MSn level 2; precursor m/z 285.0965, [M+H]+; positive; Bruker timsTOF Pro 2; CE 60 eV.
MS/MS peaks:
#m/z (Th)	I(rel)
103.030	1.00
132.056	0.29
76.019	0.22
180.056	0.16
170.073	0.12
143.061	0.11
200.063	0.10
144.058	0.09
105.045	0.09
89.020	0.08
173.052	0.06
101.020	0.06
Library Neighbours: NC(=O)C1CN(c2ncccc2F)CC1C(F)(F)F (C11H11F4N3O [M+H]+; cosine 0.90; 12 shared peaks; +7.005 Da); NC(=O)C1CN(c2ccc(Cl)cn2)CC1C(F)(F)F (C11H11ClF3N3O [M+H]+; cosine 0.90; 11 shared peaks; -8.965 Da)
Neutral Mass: 284.0885
Formula: C12H11F3N4O
Fragments: 143.061 C6H8FN2O+, 89.020 C4H3F2+, 76.019 C5H2N+
Smiles: N#Cc1ccnc(N2CC(C(N)=O)C(C(F)(F)F)C2)c1
